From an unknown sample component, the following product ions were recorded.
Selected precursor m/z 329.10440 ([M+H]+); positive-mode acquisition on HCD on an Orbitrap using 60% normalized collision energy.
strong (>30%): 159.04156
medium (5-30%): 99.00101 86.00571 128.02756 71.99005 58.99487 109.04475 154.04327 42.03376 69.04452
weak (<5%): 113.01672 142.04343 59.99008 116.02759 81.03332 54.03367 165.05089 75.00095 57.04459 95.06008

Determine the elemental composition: C14H15F3N4S
2D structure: Cc1nnc(N2CC(NCc3cccc(C(F)(F)F)c3)C2)s1
